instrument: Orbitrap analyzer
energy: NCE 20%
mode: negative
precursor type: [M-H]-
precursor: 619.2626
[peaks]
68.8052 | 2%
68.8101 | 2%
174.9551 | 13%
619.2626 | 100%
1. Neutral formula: C33H35F3N6O3
2. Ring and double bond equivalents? 18
